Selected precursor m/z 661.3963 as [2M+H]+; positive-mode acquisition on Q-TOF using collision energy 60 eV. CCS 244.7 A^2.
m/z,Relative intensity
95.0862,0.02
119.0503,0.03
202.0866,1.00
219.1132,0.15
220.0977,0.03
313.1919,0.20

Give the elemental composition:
C19H26N2O3
Main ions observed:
313.1919 C19H25N2O2+, 219.1132 C12H15N2O2+, 202.0866 C12H12NO2+, 119.0503 C8H7O+
RDBE:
8
What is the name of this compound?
N-[(1-hydroxycyclohexyl)methyl]-3-[(2-oxopyrrolidin-1-yl)methyl]benzamide
Structure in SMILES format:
N(CC1(O)CCCCC1)C(=O)c1cccc(CN2CCCC2=O)c1
